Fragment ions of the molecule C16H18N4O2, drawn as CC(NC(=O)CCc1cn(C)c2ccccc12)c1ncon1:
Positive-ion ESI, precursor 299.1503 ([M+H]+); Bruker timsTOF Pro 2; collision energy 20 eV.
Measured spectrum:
Major (above 30% of base peak): 144.082 [C10H10N+]
Moderate (5-30%): 186.092 [C12H12NO+], 299.150 [C16H19N4O2+], 114.067 [C4H8N3O+]
Ion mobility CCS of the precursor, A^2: 163.4
